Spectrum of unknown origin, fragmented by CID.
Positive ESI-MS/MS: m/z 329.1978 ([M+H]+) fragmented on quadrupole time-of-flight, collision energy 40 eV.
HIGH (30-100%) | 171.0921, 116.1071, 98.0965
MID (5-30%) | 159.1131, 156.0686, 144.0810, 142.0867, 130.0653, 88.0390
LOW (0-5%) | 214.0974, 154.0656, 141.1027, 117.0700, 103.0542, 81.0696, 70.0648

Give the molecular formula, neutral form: C18H24N4O2
Molecular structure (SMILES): CC(NC(=O)N1CCCC(CO)C1)c1cccc(-n2cccn2)c1
